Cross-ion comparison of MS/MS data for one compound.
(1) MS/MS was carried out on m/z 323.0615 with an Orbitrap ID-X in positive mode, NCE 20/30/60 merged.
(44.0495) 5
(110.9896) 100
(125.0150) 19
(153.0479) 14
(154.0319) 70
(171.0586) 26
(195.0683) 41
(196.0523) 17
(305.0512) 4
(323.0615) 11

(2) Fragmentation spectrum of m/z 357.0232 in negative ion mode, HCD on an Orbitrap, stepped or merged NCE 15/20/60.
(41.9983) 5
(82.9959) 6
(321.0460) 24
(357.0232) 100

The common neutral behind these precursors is 322.0542 from 323.0615 as [M+H]+, 322.0538 from 357.0232 as [M+Cl]-.
Q: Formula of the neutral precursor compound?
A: C15H15ClN2O2S
Q: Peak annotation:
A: from the [M+H]+ precursor, 195.0683 C10H12ClN2+, 171.0586 C7H11N2OS+, 154.0319 C7H8NOS+, 125.0150 C7H6Cl+, 110.9896 C5H3OS+
Q: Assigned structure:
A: O=C(Cc1ccc(Cl)cc1)NCCNC(=O)c1cccs1
Q: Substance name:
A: N-(2-{[(4-chlorophenyl)acetyl]amino}ethyl)thiophene-2-carboxamide
